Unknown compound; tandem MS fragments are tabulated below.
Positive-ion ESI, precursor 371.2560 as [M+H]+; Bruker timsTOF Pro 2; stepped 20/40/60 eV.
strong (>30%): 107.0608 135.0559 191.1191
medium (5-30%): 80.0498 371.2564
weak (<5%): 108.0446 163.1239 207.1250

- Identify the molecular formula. C20H30N6O
- Best-matching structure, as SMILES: CCc1nc(C2CCN(C(=O)c3cnn(C(C)CC)c3C3CC3)CC2)n[nH]1
